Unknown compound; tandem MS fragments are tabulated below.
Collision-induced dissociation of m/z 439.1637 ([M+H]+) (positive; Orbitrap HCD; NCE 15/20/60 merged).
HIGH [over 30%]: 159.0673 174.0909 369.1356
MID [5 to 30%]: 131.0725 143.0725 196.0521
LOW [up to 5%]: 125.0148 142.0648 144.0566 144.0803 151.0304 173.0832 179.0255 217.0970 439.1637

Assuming [M+H]+, subtracting the adduct gives 439.1637 - 1.0073 = 438.1564 Da for the neutral.
With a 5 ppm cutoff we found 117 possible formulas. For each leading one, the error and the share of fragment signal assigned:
C13H27N8O5PS +0.3 ppm, 100%
C13H24F5N6O3P -0.8 ppm, 97%
C21H23N6O3P -1.1 ppm, 97%
C17H28F2N4O3S2 -1.5 ppm, 96%
C22H23ClN6O2 -1.5 ppm, 100%
Candidate C22H23ClN6O2 preferred (-1.5 ppm, RDBE 14); candidates such as C13H27N8O5PS achieve the same coverage only with more heteroatom kinds.
So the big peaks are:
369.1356 C21H22ClN2O2+, loss of CH2N4
217.0970 C12H13N2O2+, loss of C10H11ClN4
196.0521 C10H11ClNO+, loss of C12H13N5O
174.0909 C11H12NO+, loss of C11H12ClN5O
143.0725 C10H9N+, loss of C12H15ClN5O2
131.0725 C9H9N+, loss of C13H15ClN5O2
Structure: COc1ccc2[nH]cc(CCNC(=O)CC(Cn3cnnn3)c3ccc(Cl)cc3)c2c1 (C22H23ClN6O2).
Positional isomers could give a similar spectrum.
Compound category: Indoles
